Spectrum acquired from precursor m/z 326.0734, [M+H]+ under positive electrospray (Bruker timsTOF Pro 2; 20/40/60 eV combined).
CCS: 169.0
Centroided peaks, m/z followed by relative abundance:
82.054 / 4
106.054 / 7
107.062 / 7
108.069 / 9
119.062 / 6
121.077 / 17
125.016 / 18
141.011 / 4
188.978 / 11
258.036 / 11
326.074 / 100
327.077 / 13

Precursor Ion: C14H17ClN3O2S+
Fragments: 258.036 C11H13ClNO2S+; 188.978 C7H6ClO2S+; 121.077 C7H9N2+
Formula: C14H16ClN3O2S
Groups: sulfonamide, benzene ring, pyrrolidine, imidazole, aryl chloride
Smiles: Cc1ccc(S(=O)(=O)N2CCCC2c2ncc[nH]2)c(Cl)c1
